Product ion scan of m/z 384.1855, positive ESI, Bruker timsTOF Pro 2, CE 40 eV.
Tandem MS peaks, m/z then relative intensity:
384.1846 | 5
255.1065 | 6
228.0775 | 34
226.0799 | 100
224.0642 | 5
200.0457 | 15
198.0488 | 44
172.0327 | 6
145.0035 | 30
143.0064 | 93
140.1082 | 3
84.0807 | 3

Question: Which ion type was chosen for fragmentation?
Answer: [M+H]+
Question: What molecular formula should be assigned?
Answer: C19H27ClFN3O2
Question: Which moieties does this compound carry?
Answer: amide; secondary amine; tertiary amine; benzene ring; piperidine; aryl fluoride; aryl chloride
Question: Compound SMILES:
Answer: NC(=O)C1(CNC2CCN(Cc3c(F)cccc3Cl)CC2)CCOCC1
